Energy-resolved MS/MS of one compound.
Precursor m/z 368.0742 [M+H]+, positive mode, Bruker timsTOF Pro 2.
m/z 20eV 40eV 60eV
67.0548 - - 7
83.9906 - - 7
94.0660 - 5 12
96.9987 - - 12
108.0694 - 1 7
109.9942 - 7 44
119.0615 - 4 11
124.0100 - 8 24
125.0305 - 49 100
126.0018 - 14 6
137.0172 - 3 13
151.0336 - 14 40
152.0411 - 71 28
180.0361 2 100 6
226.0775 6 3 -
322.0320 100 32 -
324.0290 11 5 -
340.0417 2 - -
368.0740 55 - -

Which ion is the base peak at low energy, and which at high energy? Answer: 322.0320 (C13H12N3O3S2+) and 125.0305 (C6H7NS+), respectively.
formula: C15H17N3O4S2
smiles: c1ncccc1S(=O)(=O)N1CCCCc2nc(C(=O)OCC)sc21
